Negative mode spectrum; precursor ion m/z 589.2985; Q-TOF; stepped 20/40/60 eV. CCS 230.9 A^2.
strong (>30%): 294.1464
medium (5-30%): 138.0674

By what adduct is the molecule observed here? [2M-H]-
What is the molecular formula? C14H21N3O4
Assign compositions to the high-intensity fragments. 294.1464 C14H20N3O4-; 138.0674 C6H8N3O-
Identify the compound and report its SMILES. CCn1cc(C(=O)NCC(C(=O)O)C2CCOCC2)cn1
